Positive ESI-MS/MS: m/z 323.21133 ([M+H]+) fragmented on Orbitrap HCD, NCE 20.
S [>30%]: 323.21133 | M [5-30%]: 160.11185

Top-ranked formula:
C21H26N2O
In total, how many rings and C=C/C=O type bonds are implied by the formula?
10
Which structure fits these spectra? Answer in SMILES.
Cc1ccccc1CCC(=O)NCC1CCCN1c1ccccc1
